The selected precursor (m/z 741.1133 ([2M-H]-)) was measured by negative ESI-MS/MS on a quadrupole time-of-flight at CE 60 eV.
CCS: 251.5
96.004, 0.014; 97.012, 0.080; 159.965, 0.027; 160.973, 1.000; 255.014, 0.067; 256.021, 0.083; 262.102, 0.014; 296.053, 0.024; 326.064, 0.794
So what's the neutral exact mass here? 371.0610. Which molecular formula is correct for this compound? C14H17N3O5S2. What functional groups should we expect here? carboxylic acid, sulfonamide, thiophene, pyrazole. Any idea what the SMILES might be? Cc1sc(C(=O)O)cc1S(=O)(=O)Nc1cnn(C2CCOC2)c1C.
